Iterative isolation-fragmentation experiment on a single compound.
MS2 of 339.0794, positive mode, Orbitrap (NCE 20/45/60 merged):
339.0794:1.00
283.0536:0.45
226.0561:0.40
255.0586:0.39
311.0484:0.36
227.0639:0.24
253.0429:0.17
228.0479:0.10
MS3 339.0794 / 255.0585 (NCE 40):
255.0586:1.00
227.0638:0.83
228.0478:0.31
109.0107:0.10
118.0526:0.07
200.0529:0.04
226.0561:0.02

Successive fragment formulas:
C18H15N2O3S+, minus C4H4O2 gives C14H11N2OS+
ADDUCT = [M+H]+
FORMULA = C18H14N2O3S
SMILES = O=C(Nc1ccc(-c2nc3ccccc3s2)cc1)C1=COCCO1
